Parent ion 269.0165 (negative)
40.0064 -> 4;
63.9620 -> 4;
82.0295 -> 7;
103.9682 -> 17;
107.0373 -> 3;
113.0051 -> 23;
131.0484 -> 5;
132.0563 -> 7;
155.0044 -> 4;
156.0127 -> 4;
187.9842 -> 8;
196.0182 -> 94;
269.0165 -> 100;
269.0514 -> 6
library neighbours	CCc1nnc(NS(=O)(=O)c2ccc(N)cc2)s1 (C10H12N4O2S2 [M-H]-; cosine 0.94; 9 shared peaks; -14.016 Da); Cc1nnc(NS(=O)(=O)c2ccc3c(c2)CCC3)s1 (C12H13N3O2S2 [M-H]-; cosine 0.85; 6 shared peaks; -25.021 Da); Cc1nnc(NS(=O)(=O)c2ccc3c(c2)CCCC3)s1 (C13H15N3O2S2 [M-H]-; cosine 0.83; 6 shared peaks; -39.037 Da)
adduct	[M-H]-
formula	C9H10N4O2S2
fragments	156.0127 C6H6NO2S-, 113.0051 C3H3N3S-, 63.9620 O2S-
class	Benzene and substituted derivatives / Benzenesulfonamides
name	sulfamethizole
smiles	Cc1nnc(NS(=O)(=O)c2ccc(N)cc2)s1
instrument	Orbitrap ID-X
collision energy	NCE 20/30/60 merged
